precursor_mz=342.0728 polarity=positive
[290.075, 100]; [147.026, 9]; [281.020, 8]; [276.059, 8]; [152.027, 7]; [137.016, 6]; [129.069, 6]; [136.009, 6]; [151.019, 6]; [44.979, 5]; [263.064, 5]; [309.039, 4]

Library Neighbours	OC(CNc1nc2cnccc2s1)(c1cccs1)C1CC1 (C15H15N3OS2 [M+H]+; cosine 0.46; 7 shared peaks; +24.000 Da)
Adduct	[M+H]+
Neutral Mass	341.0657
Formula	C17H15N3OS2
Precursor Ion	C17H16N3OS2+
Fragments	152.027 C6H6N3S+; 147.026 C9H7S+; 137.016 C6H5N2S+
Groups	alcohol; benzene ring; pyridine; thiophene; thiazole
Smiles	c1(NCC(C)(O)c2cc3ccccc3s2)nc2cnccc2s1
Instrument	Orbitrap ID-X
Collision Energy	NCE 60%
